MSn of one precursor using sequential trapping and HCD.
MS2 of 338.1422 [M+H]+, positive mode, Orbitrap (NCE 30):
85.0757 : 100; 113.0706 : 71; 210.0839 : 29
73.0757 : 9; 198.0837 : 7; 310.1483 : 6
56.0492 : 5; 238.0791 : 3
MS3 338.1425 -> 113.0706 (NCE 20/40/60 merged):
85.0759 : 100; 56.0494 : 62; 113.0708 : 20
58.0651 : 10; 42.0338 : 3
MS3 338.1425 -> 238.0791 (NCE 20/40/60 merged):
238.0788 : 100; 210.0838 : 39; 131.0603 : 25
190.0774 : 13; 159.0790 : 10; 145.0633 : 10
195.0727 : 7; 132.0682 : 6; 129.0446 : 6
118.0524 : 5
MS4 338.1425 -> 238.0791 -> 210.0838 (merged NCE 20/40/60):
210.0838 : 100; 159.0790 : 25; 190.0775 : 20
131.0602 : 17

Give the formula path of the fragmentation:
C15H18F2N5O2+ -(C10H9F2N3O)-> C5H9N2O+
C15H18F2N5O2+ -(C4H8N2O)-> C11H10F2N3O+ -(CO)-> C10H10F2N3+
{"formula": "C15H17F2N5O2", "smiles": "O=C1CN(CC(=O)Nc2nn(CC(F)F)c3ccccc23)CCN1"}
